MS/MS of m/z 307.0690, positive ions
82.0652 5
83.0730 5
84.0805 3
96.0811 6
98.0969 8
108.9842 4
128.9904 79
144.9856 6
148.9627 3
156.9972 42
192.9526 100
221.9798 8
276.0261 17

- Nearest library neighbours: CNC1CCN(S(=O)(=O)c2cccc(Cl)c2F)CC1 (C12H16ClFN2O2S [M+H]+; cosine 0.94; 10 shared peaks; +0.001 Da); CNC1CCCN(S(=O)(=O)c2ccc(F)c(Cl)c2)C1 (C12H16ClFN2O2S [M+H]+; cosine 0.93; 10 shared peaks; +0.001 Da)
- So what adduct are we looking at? [M+H]+
- Determine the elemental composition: C12H16ClFN2O2S
- Report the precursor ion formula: C12H17ClFN2O2S+
- Which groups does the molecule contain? secondary amine; sulfonamide; benzene ring; pyrrolidine; aryl fluoride; aryl chloride
- Proposed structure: CNCC1CCCN1S(=O)(=O)c1cccc(Cl)c1F
- Instrument: Bruker timsTOF Pro 2
- Collision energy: 40 eV
- Collision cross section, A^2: 163.7
